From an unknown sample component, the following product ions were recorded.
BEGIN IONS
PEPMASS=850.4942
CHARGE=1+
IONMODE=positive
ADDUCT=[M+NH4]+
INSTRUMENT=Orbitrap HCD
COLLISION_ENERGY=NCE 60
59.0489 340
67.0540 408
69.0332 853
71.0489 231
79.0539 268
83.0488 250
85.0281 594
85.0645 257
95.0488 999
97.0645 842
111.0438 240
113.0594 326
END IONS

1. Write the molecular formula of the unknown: C45H68O14
2. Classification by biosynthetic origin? Terpenoids / Steroids / Pregnane steroids
3. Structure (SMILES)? CC=C(C)C(=O)OC1C2C3(C)CCC(OC4CC(OC)C(OC5OC(C)C(O)C(OC)C5O)C(C)O4)CC3CCC23OC32CCC(C(C)=O)C2(C)C1OC(=O)C(C)=CC
4. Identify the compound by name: Marsdenoside B
